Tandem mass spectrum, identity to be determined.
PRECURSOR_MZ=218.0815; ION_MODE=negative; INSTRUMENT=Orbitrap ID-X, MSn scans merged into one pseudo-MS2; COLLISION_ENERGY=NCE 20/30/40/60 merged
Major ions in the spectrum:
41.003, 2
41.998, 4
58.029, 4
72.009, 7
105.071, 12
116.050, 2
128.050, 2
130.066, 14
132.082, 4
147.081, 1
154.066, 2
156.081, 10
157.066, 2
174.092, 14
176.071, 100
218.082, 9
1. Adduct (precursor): [M-H]-
2. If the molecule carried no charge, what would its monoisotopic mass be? 219.0895
3. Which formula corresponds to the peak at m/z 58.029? C2H4NO-
4. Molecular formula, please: C12H13NO3
5. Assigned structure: CC(=O)N1Cc2ccccc2CC1C(=O)O
